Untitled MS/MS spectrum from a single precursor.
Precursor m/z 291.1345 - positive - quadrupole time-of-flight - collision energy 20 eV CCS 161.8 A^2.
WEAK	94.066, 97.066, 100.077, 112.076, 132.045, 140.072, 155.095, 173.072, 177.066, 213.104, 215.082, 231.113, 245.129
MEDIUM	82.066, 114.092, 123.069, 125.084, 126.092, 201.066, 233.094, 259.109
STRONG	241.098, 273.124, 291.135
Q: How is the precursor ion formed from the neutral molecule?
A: [M+H]+
Q: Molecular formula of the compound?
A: C15H18N2O4
Q: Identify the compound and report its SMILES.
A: C(O)C1CC(OC)CN1C(=O)COc1ccccc1C#N
